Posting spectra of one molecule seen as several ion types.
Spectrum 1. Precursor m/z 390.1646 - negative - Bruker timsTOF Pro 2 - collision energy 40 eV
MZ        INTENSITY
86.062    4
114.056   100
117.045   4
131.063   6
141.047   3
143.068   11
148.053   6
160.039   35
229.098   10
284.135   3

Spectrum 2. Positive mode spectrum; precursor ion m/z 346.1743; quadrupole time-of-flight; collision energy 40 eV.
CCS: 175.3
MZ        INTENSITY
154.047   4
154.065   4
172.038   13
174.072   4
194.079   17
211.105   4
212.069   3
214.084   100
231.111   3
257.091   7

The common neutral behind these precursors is 345.1664 from 390.1646 as [M+HCOO]-, 345.1670 from 346.1743 as [M+H]+.
- Write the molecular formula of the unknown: C16H22F3N3O2
- Give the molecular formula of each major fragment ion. from the [M+HCOO]- precursor, 229.098 C13H13N2O2-, 160.039 C7H5F3N-, 114.056 C5H8NO2-, 86.062 C4H8NO-
- Structure, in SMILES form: CCC(CO)NC(=O)NC1CCN(c2ccccc2C(F)(F)F)C1
- Common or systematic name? 3-[(2S)-1-hydroxybutan-2-yl]-1-{1-[2-(trifluoromethyl)phenyl]pyrrolidin-3-yl}urea
